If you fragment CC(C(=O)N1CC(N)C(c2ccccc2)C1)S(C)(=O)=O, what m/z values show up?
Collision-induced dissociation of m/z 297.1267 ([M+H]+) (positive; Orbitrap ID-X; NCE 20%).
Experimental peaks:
117.0698 (5) [C9H9+] 129.0698 (3) [C10H9+]
145.0885 (5) [C10H11N+] 146.0963 (45) [C10H12N+]
163.1230 (3) [C10H15N2+] 193.0640 (2) [C6H13N2O3S+]
201.1147 (4) [C13H15NO+] 218.1415 (18) [C13H18N2O+]
280.1007 (6) [C14H18NO3S+] 297.1269 (100) [C14H21N2O3S+]
